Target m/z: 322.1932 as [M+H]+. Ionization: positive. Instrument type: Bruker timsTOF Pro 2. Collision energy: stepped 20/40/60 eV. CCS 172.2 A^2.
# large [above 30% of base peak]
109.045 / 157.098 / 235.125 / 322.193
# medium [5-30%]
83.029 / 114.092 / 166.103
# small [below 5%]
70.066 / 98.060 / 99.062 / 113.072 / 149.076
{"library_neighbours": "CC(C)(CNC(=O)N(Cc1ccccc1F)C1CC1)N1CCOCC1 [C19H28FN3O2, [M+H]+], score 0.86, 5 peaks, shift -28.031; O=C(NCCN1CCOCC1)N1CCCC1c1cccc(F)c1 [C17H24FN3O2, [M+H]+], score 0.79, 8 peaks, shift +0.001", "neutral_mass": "321.1853", "candidate_formulas": "C17H24FN3O2 (+2.1 ppm), C16H29ClFNO2 (-3.6 ppm), C12H24F5N3O (+6.1 ppm), C12H27N5O3S (+7.7 ppm), C15H23F4N3 (+9.7 ppm); 17 CHNOPSFCl formulas within 10 ppm", "formula": "C17H24FN3O2", "precursor_ion": "C17H25FN3O2+", "groups": "tertiary amine; urea; benzene ring; morpholine; aryl fluoride", "smiles": "O=C(NCCN1CCOCC1)N(Cc1ccccc1F)C1CC1"}
